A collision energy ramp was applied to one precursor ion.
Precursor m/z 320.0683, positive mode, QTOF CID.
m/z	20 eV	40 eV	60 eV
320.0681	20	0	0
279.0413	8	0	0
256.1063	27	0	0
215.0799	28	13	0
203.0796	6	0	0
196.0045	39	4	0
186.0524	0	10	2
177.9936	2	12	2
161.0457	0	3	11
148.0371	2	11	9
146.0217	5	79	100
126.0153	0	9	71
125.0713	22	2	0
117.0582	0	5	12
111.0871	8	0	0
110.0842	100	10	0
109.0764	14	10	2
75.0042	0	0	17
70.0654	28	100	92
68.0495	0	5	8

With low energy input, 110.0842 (C6H10N2+) is the prominent product ion; with high energy input, 146.0217 (C6H3F3N+) is.
PRECURSOR_TYPE: [M+H]+
Annotate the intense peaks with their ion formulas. 148.0371 C6H5F3N+; 146.0217 C6H3F3N+; 126.0153 C6H2F2N+; 110.0842 C6H10N2+; 109.0764 C6H9N2+; 70.0654 C4H8N+
Which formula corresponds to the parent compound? C12H12F3N3O2S
Enter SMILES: N#CCCN(C1CC1)S(=O)(=O)c1ccc(C(F)(F)F)cn1
